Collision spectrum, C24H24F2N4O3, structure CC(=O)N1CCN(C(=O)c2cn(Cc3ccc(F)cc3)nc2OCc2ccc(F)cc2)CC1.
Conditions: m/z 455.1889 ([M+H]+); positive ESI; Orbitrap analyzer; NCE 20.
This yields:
s > 30 %:
109.0441
m 5–30 %:
113.0702	345.1040	455.1889
w ≤ 5 %:
129.1015	219.0559	237.1394	327.0936
